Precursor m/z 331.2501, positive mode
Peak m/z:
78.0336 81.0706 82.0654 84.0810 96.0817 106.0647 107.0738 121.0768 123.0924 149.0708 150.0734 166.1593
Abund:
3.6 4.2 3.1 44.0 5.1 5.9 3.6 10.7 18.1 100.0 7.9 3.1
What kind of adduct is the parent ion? [M+H]+. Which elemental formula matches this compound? C19H30N4O. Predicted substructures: tertiary amine, urea, pyridine, piperidine. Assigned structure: Cc1ccc(NC(=O)NC2CCN(C3CCCCC3)CC2)c(C)n1. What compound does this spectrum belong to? 1-(1-cyclohexylpiperidin-4-yl)-3-(2,6-dimethylpyridin-3-yl)urea. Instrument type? Bruker timsTOF Pro 2. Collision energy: 60 eV. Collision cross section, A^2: 187.4.
